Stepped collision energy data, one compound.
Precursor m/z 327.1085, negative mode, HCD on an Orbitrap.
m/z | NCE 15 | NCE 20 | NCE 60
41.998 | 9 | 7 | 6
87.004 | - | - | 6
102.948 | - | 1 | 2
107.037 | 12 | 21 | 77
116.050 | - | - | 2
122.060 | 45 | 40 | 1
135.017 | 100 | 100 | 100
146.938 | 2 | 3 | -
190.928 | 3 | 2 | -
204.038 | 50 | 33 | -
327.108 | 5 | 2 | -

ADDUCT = [M-H]-
FRAGMENTS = 135.017 C4H2F3N2-; 122.060 C7H8NO-
FORMULA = C14H15F3N4O2
SMILES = c1cc(C(F)(F)F)nn1CCNC(=O)Nc1cccc(OC)c1
